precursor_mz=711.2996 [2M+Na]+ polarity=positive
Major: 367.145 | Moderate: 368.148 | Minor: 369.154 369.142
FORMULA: C19H24N2O2S
FRAGMENTS: 367.145 C19H24N2NaO2S+
RDBE: 9
INSTRUMENT: Bruker timsTOF Pro 2
COLLISION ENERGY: 20/40/60 eV combined
CCS: 249.4
